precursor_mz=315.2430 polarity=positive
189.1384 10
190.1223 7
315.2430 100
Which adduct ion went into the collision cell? [M+H]+. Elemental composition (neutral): C20H30N2O. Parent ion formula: C20H31N2O+. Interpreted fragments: 189.1384 C12H17N2+. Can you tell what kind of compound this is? N-arylamides. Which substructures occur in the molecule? amide, pyridine. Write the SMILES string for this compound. CCCC(CCC)C(=O)Nc1c2c(nc3c1CCC3)CCCC2. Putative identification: N-{1H,2H,3H,5H,6H,7H,8H-CYCLOPENTA[B]QUINOLIN-9-YL}-2-PROPYLPENTANAMIDE. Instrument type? Orbitrap ID-X. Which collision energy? 20% (normalized).
